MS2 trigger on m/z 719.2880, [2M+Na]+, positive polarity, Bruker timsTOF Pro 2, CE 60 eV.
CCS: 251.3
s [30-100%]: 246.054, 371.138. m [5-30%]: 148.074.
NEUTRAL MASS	348.1485
PRECURSOR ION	C36H42F2N4NaO8+
FRAGMENTS	246.054 C11H10FNNaO3+, 148.074 C7H11NNaO+
FORMULA	C18H21FN2O4
RDBE	9
GROUPS	carboxylic acid; amide; lactam; benzene ring; aryl fluoride
SMILES	CC(CN(C(=O)c1cc(N2CCCC2=O)ccc1F)C1CC1)C(=O)O
NAME	3-{N-cyclopropyl-1-[2-fluoro-5-(2-oxopyrrolidin-1-yl)phenyl]formamido}-2-methylpropanoic acid
